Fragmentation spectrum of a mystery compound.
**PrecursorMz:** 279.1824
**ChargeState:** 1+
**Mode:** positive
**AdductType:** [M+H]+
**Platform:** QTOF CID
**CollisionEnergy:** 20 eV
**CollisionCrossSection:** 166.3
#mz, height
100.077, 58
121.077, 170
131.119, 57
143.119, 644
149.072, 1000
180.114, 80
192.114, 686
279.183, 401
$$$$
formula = C14H22N4O2
smiles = CCNC(=O)CCN(C)CC(=O)Nc1ccc(C)cn1
